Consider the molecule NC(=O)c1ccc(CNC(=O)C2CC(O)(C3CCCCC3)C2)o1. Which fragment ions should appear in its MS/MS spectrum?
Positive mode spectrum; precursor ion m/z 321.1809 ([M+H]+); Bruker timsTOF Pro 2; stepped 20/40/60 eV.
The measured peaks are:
Strong (above 30% of base peak) at m/z 124.039,135.117,303.171,96.044.
Medium (5-30%) at m/z 286.143,79.018,192.137,109.030.
CCS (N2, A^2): 172.9
